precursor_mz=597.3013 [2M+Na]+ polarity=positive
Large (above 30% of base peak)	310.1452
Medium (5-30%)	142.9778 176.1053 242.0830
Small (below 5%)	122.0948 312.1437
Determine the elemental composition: C14H25NO3S
From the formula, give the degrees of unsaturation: 3
What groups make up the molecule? amide; sulfone; piperidine
What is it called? 3-(cyclopentanesulfonyl)-1-(3-methylpiperidin-1-yl)propan-1-one
SMILES: CC1CCCN(C(=O)CCS(=O)(=O)C2CCCC2)C1
MS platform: Bruker timsTOF Pro 2
Which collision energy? 60 eV
CCS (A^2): 239.8
